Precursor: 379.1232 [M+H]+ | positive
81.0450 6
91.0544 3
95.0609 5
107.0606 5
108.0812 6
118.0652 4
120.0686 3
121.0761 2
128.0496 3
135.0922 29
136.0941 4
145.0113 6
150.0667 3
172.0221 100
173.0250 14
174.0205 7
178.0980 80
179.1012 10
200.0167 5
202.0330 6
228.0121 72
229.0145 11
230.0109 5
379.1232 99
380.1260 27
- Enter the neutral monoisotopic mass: 378.1150
- What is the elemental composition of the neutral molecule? C20H18N4O2S
- Which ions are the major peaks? 228.0121 C12H6NO2S+, 178.0980 C9H12N3O+, 172.0221 C10H6NS+
- Index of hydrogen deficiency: 14
- What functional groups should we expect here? amide; benzene ring; piperidine; furan; imidazole; thiazole
- Propose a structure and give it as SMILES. O=C(c1ccc(-c2nc3ccccc3s2)o1)N1CCC(c2c[nH]cn2)CC1
- Instrument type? Bruker timsTOF Pro 2
- Collision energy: 20/40/60 eV combined
- CCS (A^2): 184.8
